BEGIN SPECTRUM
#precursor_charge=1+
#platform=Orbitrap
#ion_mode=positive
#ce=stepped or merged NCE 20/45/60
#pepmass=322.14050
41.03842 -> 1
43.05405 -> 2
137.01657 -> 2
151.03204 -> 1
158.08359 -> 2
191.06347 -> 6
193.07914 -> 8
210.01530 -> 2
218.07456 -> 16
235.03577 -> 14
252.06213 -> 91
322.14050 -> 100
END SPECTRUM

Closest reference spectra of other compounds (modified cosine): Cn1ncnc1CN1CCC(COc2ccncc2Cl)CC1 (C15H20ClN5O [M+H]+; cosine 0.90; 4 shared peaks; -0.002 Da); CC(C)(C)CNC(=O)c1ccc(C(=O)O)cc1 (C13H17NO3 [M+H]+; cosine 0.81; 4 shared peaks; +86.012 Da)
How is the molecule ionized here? [M+H]+
Candidate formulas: C16H23N3S2 (-0.4 ppm), C13H21F2N3O2S (+3.0 ppm), C14H24ClNO5 (-3.4 ppm), C10H20ClF4N5 (-3.5 ppm), C11H23F3NO4P (+4.8 ppm); 20 CHNOPSFCl formulas within 5 ppm
Write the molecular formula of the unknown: C16H23N3S2
Give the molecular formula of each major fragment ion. 252.06213 C11H14N3S2+; 235.03577 C11H11N2S2+; 218.07456 C11H12N3S+
Compound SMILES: CC(C)CCSc1nc(N)c2c3c(sc2n1)CC(C)CC3
